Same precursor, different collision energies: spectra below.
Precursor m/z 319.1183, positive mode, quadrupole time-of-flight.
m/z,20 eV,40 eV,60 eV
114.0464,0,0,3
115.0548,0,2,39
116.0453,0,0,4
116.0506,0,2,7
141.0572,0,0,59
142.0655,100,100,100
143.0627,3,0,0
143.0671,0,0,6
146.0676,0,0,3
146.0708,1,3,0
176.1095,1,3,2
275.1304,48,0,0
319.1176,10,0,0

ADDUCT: [M+H]+
FRAGMENTS: 275.1304 C17H15N4+; 142.0655 C10H8N+; 141.0572 C10H7N+
FORMULA: C18H14N4O2
SMILES: O=C(O)c1n[nH]c2ccc(NCc3cccc4cccnc34)cc12
NAME: 5-{[(quinolin-8-yl)methyl]amino}-1H-indazole-3-carboxylic acid
